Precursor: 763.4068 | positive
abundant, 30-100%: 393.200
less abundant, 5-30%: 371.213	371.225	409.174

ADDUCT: [2M+Na]+
FORMULA: C18H30N2O6
INSTRUMENT: Bruker timsTOF Pro 2
COLLISION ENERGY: 20 eV
CCS: 268.3
